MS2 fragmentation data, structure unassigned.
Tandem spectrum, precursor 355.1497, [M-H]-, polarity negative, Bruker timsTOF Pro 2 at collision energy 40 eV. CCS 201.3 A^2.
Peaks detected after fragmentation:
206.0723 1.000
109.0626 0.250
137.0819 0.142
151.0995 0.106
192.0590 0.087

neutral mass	356.1572
precursor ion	C15H18F3N6O-
fragments	137.0819 C6H9N4-
formula	C15H19F3N6O
rdbe	8
groups	tertiary amine; pyrrolidine; trifluoromethyl
smiles	CCc1nc(CN2CCC(c3nc(C4CC4)no3)(C(F)(F)F)C2)n[nH]1
